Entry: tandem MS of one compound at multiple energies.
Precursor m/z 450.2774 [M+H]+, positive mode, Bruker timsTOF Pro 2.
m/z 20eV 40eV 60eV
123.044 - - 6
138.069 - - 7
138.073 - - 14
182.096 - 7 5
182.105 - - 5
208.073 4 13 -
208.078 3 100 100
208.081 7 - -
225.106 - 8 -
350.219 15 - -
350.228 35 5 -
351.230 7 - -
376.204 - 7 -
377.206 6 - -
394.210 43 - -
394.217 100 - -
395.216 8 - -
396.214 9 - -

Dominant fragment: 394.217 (C20H29FN3O4+) at low energy, 208.078 (C11H11FNO2+) at high energy.
What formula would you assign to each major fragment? 394.217 C20H29FN3O4+, 208.078 C11H11FNO2+, 138.073 C8H9FN+. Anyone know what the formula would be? C24H36FN3O4. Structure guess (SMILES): CC(C)(C)OC(=O)NCC1CCC(CNC(=O)c2ccc(N3CCOCC3)c(F)c2)CC1.
